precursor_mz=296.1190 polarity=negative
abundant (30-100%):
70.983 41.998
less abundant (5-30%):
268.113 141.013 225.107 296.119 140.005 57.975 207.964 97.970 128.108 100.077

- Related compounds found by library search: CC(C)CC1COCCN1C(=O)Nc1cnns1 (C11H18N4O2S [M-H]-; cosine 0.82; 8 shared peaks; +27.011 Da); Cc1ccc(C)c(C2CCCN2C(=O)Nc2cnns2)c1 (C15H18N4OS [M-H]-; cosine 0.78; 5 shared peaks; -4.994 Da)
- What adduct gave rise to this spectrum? [M-H]-
- Candidate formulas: C10H13F2N9 (+0.3 ppm), C12H25ClNO3P (+0.7 ppm), C12H19N5O2S (+1.1 ppm); 15 CHNOPSFCl formulas within 5 ppm
- Which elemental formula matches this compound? C12H19N5O2S
- Which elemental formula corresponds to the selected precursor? C12H18N5O2S-
- Please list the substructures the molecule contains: amide; urea; piperazine
- Assigned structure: CC(C)(C)C(=O)N1CCN(C(=O)Nc2cnns2)CC1
- MS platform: Orbitrap ID-X
- Collision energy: NCE 30%
